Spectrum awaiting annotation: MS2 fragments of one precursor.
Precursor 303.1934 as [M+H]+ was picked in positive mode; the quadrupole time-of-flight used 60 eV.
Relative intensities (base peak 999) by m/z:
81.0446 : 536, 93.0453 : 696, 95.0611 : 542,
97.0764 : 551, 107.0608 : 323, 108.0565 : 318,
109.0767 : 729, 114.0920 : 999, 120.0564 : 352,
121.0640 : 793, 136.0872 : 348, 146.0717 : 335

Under [M+H]+, neutral M equals 303.1934 - 1.0073 = 302.1861 Da.
16 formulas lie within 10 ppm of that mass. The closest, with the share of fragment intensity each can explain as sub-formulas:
C12H23FN6O2 -1.7 ppm, 89%
C15H22N6O +2.0 ppm, 100%
C13H27N4O2P -3.4 ppm, 89%
C12H26N6OS -9.1 ppm, 89%
With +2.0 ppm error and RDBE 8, C15H22N6O fits the fragments better than the alternatives.
Annotated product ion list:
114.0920 C6H12NO+, loss of C9H11N5
109.0767 C6H9N2+, loss of C9H14N4O
97.0764 C5H9N2+, loss of C10H14N4O
95.0611 C5H7N2+, loss of C10H16N4O
93.0453 C5H5N2+, loss of C10H18N4O
Fragments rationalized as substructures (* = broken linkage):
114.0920 *CCNC(=O)C(C)C
97.0764 *n1nc(C)cc1C
95.0611 *n1nc(C)cc1C
93.0453 *n1nc(C)cc1C
The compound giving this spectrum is N-(2-{[6-(3,5-dimethyl-1H-pyrazol-1-yl)pyrazin-2-yl]amino}ethyl)-2-methylpropanamide, C15H22N6O, SMILES Cc1cc(C)n(-c2cncc(NCCNC(=O)C(C)C)n2)n1.
